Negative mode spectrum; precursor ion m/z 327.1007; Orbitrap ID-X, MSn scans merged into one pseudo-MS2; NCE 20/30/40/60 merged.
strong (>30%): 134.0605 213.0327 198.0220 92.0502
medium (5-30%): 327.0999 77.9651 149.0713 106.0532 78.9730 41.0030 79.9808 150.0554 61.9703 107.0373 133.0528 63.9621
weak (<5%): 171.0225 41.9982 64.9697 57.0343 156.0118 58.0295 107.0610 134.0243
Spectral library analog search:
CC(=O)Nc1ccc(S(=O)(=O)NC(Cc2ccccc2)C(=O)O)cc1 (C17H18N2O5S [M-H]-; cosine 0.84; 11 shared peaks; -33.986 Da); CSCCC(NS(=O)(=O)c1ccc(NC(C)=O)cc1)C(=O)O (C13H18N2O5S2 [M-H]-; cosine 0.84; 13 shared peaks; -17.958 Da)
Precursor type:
[M-H]-
Neutral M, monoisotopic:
328.1093
Provide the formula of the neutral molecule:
C14H20N2O5S
Compound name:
(S)-2-(4-acetamidophenylsulfonamido)-4-methylpentanoic acid
What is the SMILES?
OC(=O)C(CC(C)C)NS(=O)(=O)c1ccc(NC(C)=O)cc1
